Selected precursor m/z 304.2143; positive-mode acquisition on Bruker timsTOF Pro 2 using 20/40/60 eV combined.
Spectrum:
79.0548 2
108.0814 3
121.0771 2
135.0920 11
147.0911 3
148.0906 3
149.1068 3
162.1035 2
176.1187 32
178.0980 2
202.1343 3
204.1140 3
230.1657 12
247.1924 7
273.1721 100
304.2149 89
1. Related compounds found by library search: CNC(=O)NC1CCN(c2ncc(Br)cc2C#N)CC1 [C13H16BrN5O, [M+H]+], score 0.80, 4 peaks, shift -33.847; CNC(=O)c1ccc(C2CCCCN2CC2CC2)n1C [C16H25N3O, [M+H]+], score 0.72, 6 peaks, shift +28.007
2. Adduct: [M+H]+
3. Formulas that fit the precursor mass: C13H26FN5O2 (-0.1 ppm), C16H25N5O (+3.7 ppm), C13H29N5OS (-7.4 ppm); 8 CHNOPSFCl formulas within 10 ppm
4. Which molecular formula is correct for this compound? C16H25N5O
5. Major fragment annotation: 273.1721 C15H21N4O+, 230.1657 C14H20N3+, 176.1187 C10H14N3+
6. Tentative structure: CNC(=O)NC1CCN(c2nc(C)nc3c2CCCC3)CC1
